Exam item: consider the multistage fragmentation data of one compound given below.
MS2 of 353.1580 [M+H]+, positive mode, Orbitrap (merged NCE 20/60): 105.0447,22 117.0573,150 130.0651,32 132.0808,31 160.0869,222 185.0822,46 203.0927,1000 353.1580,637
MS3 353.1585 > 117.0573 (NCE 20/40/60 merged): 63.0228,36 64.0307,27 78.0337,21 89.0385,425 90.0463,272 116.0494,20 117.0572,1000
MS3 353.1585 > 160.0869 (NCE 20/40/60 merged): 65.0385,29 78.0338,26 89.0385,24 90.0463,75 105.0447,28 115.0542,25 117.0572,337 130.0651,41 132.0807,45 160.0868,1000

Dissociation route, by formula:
C17H20F3N4O+ -(C8H10F3NO)-> C9H10N3+
Identify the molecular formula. C17H19F3N4O. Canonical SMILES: Cn1nc(-c2cccnc2)cc1C(=O)NC1(C(F)(F)F)CCCCC1.
